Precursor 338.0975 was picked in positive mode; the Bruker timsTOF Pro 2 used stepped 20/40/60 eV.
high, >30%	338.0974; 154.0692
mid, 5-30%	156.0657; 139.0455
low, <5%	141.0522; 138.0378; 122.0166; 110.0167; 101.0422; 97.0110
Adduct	[M+H]+
Candidate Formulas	C15H16FN3O3S (+1.7 ppm), C13H18F3N3S2 (+2.4 ppm), C11H15F3N5O2P (-3.9 ppm), C23H15NS (-6.8 ppm), C10H20ClF3N3O2P (-9.4 ppm); 84 CHNOPSFCl formulas within 10 ppm
Formula	C15H16FN3O3S
Fragments	139.0455 C7H9NS+
Smiles	CCc1nc(CCNC(=O)c2ccc([N+](=O)[O-])cc2F)sc1C
